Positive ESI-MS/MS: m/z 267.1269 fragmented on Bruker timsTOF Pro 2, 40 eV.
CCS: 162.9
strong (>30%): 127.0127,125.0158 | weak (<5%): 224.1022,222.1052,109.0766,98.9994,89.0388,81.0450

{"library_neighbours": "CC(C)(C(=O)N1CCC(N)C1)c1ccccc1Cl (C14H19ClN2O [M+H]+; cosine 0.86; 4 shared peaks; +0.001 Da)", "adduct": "[M+H]+", "formula": "C14H19ClN2O", "fragments": "125.0158 C7H6Cl+; 89.0388 C7H5+", "diagnostic_ions": "125.0158 = chlorobenzyl", "groups": "amide; secondary amine; benzene ring; aryl chloride", "smiles": "NC(=O)C1(NCc2ccc(Cl)cc2)CCCCC1"}
